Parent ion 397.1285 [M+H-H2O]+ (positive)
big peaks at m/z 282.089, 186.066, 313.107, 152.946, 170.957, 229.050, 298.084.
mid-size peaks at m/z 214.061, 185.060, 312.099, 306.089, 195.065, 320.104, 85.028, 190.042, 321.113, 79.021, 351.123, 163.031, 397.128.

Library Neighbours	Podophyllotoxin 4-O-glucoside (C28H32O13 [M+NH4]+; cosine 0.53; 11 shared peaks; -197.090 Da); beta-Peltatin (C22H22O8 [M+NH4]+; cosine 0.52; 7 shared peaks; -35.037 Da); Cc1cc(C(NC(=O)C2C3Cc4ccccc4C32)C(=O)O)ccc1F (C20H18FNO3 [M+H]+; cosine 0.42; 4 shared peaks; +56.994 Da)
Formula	C22H22O8
Class	Lignans, neolignans and related compounds > Lignan lactones > Podophyllotoxins
Np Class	Shikimates and Phenylpropanoids / Lignans
Smiles	COc1cc(C2c3cc4c(cc3C(O)C3COC(=O)C23)OCO4)cc(OC)c1OC
Name	podophyllotoxin
Instrument	Orbitrap ID-X
Collision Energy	30% (normalized)
